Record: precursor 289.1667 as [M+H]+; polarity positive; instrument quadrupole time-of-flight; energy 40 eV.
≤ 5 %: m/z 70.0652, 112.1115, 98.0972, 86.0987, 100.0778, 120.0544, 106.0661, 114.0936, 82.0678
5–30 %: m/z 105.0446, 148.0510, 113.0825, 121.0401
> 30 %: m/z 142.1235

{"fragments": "148.0510 C7H6N3O+, 142.1235 C8H16NO+, 121.0401 C6H5N2O+, 112.1115 C7H14N+, 70.0652 C4H8N+", "diagnostic_ions": "100.0778 = methylene-morpholinium", "formula": "C15H20N4O2", "groups": "tertiary amine, pyridine, morpholine", "smiles": "CCC1CN(C(C)c2nc(-c3ccncc3)no2)CCO1"}
